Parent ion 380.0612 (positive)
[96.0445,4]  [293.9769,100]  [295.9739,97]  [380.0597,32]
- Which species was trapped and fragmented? [M+H]+
- Which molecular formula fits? C16H18BrN3O3
- Assigned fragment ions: 293.9769 C12H9BrNO3+; 96.0445 C5H6NO+
- Resolved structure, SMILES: Cc1cc(COc2ccc(C(=O)N3CCNCC3)cc2Br)on1
- Instrument: Bruker timsTOF Pro 2
- Energy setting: 20 eV
- Collision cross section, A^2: 184.0
